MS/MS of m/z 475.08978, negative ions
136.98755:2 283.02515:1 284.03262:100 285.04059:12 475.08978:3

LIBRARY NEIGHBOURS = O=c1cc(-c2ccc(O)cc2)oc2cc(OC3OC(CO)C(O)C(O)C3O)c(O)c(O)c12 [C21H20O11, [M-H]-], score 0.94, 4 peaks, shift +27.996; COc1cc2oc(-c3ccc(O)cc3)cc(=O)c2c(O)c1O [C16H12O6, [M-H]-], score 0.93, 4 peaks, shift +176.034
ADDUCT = [M-H]-
CANDIDATE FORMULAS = C18H25ClF3O7P (-1.7 ppm), C17H17FN10O2S2 (+1.9 ppm), C32H13FN2O2 (+2.0 ppm), C22H20O12 (+3.3 ppm), C13H29Cl2F2N4O4PS (-4.6 ppm); 224 CHNOPSFCl formulas within 5 ppm
FORMULA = C22H20O12
FRAGMENTS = 285.04059 C15H9O6-; 284.03262 C15H8O6-
CLASS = Flavonoids
NP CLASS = Shikimates and Phenylpropanoids; Flavonoids
SMILES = COC(=O)C1OC(Oc2cc3oc(-c4ccc(O)cc4)cc(=O)c3c(O)c2O)C(O)C(O)C1O
NAME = Scutellarin methylester
REPORTED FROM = Scoparia dulcis
INSTRUMENT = Orbitrap ID-X
COLLISION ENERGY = 45% (normalized)
